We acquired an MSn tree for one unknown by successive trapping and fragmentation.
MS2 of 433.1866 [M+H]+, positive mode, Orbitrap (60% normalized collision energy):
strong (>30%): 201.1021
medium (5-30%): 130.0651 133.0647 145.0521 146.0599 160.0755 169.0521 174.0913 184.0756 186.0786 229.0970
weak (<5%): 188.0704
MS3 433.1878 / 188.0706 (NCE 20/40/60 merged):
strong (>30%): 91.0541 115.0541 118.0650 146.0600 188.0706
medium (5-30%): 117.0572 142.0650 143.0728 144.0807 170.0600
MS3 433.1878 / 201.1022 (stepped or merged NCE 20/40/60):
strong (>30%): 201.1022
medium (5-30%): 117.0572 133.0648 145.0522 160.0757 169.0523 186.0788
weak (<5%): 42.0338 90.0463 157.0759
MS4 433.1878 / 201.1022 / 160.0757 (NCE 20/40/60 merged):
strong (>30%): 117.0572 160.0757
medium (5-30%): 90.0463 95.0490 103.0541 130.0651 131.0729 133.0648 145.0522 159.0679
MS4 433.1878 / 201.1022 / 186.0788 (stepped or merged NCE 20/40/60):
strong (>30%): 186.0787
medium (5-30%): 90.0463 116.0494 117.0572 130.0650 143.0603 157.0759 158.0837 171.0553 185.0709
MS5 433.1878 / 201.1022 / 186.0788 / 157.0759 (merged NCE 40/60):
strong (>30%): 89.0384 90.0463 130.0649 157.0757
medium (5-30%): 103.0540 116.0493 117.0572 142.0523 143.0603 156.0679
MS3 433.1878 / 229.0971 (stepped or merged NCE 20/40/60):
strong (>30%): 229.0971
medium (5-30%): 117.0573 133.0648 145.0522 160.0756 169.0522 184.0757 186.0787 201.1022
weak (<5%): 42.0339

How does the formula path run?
C24H25N4O4+, minus C13H15N3O2 gives C11H10NO2+
C24H25N4O4+, minus C12H12N2O3 gives C12H13N2O+, minus C2H3N gives C10H10NO+
C24H25N4O4+, minus C12H12N2O3 gives C12H13N2O+, minus CH3 gives C11H10N2O+, minus CHO gives C10H9N2+
C24H25N4O4+, minus C11H12N2O2 gives C13H13N2O2+
Give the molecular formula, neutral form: C24H24N4O4
Propose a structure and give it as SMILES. COc1ccc(-c2n[nH]c(C)c2CC(=O)NC(Cc2c[nH]c3ccccc23)C(=O)O)cc1
